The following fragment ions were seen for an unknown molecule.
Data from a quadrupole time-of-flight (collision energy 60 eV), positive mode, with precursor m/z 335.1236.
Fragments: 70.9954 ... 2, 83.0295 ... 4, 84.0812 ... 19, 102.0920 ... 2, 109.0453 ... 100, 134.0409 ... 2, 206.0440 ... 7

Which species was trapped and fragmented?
[M+H]+
Precursor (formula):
C17H20FN2O2S+
Give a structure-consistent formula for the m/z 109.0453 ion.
C7H6F+
Which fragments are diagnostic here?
109.0453 = fluorobenzyl, 84.0812 = tetrahydropyridinium (piperidine type)
Which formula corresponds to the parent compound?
C17H19FN2O2S
Total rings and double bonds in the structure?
9
Write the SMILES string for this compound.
O=C(Cc1csc(Cc2ccc(F)cc2)n1)N1CCCC(O)C1
